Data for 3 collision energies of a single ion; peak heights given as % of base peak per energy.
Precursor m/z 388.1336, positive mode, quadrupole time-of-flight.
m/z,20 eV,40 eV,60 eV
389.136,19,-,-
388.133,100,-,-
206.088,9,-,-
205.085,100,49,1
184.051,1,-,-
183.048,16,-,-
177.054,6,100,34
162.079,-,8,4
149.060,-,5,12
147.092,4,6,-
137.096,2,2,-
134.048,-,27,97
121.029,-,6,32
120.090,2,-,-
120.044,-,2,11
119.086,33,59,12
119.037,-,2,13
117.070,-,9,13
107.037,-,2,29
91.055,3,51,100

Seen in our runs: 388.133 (C19H22N3O4S+) tops the low-energy scan, 91.055 (C7H7+) tops the high-energy scan.
Question: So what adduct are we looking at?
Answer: [M+H]+
Question: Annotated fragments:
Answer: 183.048 C9H11O2S+, 134.048 C7H6N2O+, 119.086 C9H11+, 117.070 C9H9+, 91.055 C7H7+
Question: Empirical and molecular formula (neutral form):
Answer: C19H21N3O4S
Question: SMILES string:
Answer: CCOc1ccc(-c2nnc(NS(=O)(=O)c3cccc(C(C)C)c3)o2)cc1
Question: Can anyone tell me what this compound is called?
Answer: N-[5-(4-ethoxyphenyl)-1,3,4-oxadiazol-2-yl]-3-(propan-2-yl)benzene-1-sulfonamide
